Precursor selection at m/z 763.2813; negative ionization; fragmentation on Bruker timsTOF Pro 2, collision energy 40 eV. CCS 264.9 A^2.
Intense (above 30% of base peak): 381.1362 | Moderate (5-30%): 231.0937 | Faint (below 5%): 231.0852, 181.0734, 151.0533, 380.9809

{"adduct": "[2M-H]-", "formula": "C20H19FN4O3", "groups": "amide; benzene ring; pyridine; pyrazole; aryl fluoride", "smiles": "O=C(NCc1ccnc(O)c1)C1CCOC1c1cnn(-c2ccccc2F)c1"}
